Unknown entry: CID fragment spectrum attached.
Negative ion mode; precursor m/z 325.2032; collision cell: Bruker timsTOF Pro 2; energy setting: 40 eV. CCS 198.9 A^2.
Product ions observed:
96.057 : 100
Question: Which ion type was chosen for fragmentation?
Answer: [M-H]-
Question: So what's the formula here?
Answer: C19H26N4O
Question: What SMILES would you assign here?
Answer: c1c(C)nn(C(C)(C)C)c1NC(=O)NCC1(c2ccccc2)CC1
